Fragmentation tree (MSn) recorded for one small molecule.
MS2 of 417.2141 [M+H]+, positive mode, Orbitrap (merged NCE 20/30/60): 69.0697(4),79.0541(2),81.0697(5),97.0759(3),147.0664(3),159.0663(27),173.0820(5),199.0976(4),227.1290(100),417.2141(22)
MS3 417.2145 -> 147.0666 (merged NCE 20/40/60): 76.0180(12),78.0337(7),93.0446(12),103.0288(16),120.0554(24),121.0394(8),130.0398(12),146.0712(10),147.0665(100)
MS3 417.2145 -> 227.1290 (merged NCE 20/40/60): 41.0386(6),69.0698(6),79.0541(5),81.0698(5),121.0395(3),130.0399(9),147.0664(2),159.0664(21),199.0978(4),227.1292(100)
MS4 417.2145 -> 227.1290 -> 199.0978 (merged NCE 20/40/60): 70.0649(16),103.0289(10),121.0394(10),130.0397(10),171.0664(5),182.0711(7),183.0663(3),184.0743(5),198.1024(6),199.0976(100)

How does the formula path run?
C22H25N8O+ -(C15H18N4O)-> C7H7N4+
C22H25N8O+ -(C9H10N4O)-> C13H15N4+ -(C2H4)-> C11H11N4+
Question: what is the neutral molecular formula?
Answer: C22H24N8O
Question: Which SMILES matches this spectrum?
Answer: Cc1cc(C)n(-c2cc(OCC3CCN(c4ncnc5cnccc45)CC3)ncn2)n1
